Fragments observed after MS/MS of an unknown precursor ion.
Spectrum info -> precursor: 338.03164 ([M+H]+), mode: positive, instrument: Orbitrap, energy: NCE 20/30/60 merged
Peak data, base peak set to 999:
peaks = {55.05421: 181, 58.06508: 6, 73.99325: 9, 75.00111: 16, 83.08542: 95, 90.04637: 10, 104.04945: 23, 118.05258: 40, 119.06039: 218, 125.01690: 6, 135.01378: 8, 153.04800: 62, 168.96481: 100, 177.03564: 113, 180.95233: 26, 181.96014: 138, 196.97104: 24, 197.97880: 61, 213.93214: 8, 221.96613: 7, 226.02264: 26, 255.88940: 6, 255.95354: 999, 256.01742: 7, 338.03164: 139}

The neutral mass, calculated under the [M+H]+ assumption, is 338.03164 - 1.0073 = 337.0244 Da.
The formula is C14H16BrN3S (-1.4 ppm, RDBE 8).
The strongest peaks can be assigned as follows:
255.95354 C8H7BrN3S+, loss of C6H10
177.03564 C8H7N3S+, loss of C6H10Br
153.04800 C7H9N2S+, loss of C7H8BrN
83.08542 C6H11+, loss of C8H6BrN3S
55.05421 C4H7+, loss of C10H10BrN3S
Pieces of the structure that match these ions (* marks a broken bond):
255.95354 *n1c(-c2ccccc2Br)n[nH]c1=S
177.03564 *c1ccccc1-c1n[nH]c(=S)n1*
83.08542 *C1CCCCC1
All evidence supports C14H16BrN3S with the connectivity S=c1[nH]nc(-c2ccccc2Br)n1C1CCCCC1.
